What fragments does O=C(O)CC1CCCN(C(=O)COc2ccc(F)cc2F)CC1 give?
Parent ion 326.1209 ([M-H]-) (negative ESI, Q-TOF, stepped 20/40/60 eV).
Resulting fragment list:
strong (>30%): 326.118 [C16H18F2NO4-] 129.015 [C6H3F2O-]
medium (5-30%): 234.129 [C14H17FNO-] 109.009 [C6H2FO-]
weak (<5%): 138.036 [C7H5FNO-] 138.012 306.118 204.121 156.101 [C8H14NO2-] 262.129
CCS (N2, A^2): 182.7
